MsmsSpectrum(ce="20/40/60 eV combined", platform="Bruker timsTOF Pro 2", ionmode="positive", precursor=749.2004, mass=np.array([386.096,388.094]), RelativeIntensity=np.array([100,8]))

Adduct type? [2M+Na]+. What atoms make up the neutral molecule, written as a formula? C17H18FN3O3S.
